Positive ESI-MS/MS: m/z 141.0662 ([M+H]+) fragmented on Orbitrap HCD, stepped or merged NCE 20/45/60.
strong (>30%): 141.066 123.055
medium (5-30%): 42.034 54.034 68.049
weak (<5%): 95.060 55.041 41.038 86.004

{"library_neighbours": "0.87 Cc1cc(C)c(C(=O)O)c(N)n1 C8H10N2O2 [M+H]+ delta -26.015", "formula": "C6H8N2O2", "fragments": "123.055 C6H7N2O+, 95.060 C5H7N2+", "neutral_losses": "H2O (water) to 123.055; CH2O2 (formic acid (or H2O + CO)) to 95.060", "smiles": "Cc1cn(C)nc1C(=O)O"}
